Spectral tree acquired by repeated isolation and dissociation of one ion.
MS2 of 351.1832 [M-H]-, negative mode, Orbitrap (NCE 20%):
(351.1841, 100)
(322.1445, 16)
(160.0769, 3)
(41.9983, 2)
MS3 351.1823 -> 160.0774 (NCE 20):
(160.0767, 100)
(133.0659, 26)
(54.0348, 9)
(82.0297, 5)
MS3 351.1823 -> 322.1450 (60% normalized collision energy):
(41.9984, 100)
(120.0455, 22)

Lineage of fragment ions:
C20H23N4O2- -(C10H13N3O)-> C10H10NO-
C20H23N4O2- -(C2H5)-> C18H18N4O2-
Formula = C20H24N4O2
Smiles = Cn1nc2c(c1CNC(=O)c1cccc(C(=O)NC3CC3)c1)CCCC2
